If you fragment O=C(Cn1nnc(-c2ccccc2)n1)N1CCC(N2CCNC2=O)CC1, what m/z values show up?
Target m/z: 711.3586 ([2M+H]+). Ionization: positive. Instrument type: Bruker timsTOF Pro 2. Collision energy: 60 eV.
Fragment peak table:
        mass     Int. (%)   Annotation
======================================
     82.0657           22       C5H8N+
     87.0556           25     C3H7N2O+
    108.0813           31      C7H10N+
    110.0970            7      C7H12N+
    111.0928            6     C6H11N2+
    121.0769           24      C7H9N2+
    125.0718           28     C6H9N2O+
    131.0606            6
    139.0877           21    C7H11N2O+
    151.0872           11    C8H11N2O+
    153.1031           24    C8H13N2O+
    168.0777           18   C7H10N3O2+
    168.1142           16    C8H14N3O+
    194.1294           51   C10H16N3O+
    196.1088           88   C9H14N3O2+
    207.1246            7
    225.1352           93
    300.1823           10
    328.1772          100
CCS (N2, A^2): 247.0
